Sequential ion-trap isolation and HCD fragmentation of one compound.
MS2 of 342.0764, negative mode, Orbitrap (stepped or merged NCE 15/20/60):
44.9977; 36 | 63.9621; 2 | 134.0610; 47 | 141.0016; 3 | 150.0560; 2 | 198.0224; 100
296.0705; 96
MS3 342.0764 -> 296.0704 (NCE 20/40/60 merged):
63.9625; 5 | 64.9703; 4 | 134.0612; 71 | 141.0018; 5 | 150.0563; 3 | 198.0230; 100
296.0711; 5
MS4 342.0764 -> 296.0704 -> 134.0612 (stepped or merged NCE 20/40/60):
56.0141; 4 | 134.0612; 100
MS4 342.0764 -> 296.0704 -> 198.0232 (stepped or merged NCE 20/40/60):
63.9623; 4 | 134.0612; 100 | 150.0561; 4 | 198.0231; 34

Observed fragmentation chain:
C13H16N3O6S- -(CH2O2)-> C12H14N3O4S- -(C4H6N2O3S)-> C8H8NO-
C13H16N3O6S- -(CH2O2)-> C12H14N3O4S- -(C4H6N2O)-> C8H8NO3S-
- Which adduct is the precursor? [M+HCOO]-
- So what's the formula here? C12H15N3O4S
- Proposed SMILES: c1(S(=O)(=O)N2CCNC(=O)C2)cccc(C(=O)NC)c1
